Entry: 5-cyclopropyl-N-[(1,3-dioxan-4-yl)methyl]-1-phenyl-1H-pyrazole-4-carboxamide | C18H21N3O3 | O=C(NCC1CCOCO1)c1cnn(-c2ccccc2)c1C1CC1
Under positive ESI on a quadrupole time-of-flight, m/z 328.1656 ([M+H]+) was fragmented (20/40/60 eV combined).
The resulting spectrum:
117.0584:2 128.0565:4 129.0690:5 130.0668:2 143.0735:2 155.0680:2 156.0811:7 166.0662:6[C12H8N+] 167.0726:6 168.0699:8[C11H8N2+] 181.0771:6[C12H9N2+] 182.0845:14[C12H10N2+] 183.0926:47[C12H11N2+] 185.1083:3[C12H13N2+] 195.0566:3[C12H7N2O+] 211.0881:100[C13H11N2O+] 328.1669:23[C18H22N3O3+]
CCS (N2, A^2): 178.1
